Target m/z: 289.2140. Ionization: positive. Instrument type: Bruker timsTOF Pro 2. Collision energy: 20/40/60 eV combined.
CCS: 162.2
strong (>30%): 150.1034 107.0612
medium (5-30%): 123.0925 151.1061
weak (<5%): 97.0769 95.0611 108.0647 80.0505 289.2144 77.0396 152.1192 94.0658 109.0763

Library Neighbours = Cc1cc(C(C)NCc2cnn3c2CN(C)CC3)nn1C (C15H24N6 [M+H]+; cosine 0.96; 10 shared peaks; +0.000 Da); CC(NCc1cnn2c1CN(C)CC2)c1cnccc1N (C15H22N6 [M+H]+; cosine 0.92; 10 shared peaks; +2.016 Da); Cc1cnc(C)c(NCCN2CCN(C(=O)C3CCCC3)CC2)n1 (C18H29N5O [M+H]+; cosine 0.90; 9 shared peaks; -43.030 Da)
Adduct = [M+H]+
Formula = C15H24N6
Fragments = 150.1034 C8H12N3+; 123.0925 C7H11N2+; 107.0612 C6H7N2+; 97.0769 C5H9N2+; 95.0611 C5H7N2+
Name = [1-(1-ethyl-1H-imidazol-2-yl)ethyl]({5-methyl-4H,5H,6H,7H-pyrazolo[1,5-a]pyrazin-3-yl}methyl)amine
Smiles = C1c2c(CNC(C)c3nccn3CC)cnn2CCN1C
